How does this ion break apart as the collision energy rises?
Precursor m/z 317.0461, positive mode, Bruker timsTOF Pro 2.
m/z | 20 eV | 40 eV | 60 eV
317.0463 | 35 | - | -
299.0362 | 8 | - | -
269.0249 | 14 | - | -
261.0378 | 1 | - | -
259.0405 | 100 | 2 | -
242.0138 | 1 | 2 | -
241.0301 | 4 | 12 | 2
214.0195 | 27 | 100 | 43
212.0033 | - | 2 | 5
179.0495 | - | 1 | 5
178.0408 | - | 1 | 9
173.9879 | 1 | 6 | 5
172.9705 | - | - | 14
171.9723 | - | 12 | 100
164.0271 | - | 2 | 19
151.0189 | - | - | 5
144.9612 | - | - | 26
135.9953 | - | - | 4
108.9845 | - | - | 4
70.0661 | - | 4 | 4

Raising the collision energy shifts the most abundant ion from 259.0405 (C11H13Cl2N2O+) to 171.9723 (C7H4Cl2N+).
Question: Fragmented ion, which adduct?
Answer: [M+H]+
Question: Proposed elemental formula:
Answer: C13H14Cl2N2O3
Question: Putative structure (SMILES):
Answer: O=C(CO)NC1CCCN(c2ccc(Cl)cc2Cl)C1=O
